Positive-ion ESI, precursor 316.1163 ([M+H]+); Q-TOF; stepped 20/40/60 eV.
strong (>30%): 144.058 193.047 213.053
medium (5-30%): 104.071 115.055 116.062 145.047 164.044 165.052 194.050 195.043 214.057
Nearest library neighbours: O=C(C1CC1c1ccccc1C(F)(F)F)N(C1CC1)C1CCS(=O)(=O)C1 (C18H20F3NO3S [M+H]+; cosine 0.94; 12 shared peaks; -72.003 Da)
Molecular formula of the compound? C15H16F3NO3
Q: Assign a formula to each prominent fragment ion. 213.053 C11H8F3O+, 195.043 C11H6F3+, 116.062 C9H8+, 104.071 C4H10NO2+
Groups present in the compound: carboxylic acid; amide; benzene ring; trifluoromethyl
Putative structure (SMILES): CC(C(=O)O)N(C)C(=O)C1CC1c1ccccc1C(F)(F)F
